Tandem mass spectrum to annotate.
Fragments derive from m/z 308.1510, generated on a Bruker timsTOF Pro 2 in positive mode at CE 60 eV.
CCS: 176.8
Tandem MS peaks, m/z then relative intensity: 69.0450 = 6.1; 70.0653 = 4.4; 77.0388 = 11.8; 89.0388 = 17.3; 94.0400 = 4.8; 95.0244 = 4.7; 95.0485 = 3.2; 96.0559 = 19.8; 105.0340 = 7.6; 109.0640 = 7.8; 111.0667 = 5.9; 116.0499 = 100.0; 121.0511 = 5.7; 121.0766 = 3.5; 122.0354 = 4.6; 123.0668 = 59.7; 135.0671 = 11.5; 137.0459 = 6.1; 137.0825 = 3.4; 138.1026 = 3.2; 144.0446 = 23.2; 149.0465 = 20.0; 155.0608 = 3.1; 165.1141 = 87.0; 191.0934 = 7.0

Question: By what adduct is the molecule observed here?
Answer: [M+H]+
Question: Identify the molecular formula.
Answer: C17H17N5O
Question: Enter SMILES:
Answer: O=C(Nc1cncnc1N1CCCC1)c1cccc2cc[nH]c12
